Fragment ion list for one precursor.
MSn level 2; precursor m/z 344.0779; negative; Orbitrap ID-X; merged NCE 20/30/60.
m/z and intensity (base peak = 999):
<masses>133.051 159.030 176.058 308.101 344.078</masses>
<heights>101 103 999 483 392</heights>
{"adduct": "[M+Cl]-", "formula": "C12H15N5O5", "class": "Nucleosides, nucleotides, and analogues > Pyrrolopyrimidine nucleosides and nucleotides", "smiles": "NC(=O)c1cn(C2OC(CO)C(O)C2O)c2ncnc(N)c12", "name": "sangivamycin"}
